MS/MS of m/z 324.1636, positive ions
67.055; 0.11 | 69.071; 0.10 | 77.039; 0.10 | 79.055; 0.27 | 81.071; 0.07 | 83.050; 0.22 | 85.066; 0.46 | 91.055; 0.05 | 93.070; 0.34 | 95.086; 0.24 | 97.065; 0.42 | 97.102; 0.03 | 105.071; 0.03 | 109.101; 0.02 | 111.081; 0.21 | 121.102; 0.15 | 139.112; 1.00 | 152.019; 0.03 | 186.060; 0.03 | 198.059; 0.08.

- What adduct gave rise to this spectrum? [M+H]+
- Formula: C17H25NO3S
- Peak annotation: 139.112 C9H15O+; 97.065 C6H9O+; 85.066 C5H9O+
- Are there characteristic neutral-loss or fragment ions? 77.039 = phenyl
- Which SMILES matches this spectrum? C1CC1C(Nc1ccccc1S(=O)(=O)CC)C1CCCCO1
- MS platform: Bruker timsTOF Pro 2
- Collision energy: 40 eV
- Collision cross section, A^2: 172.5
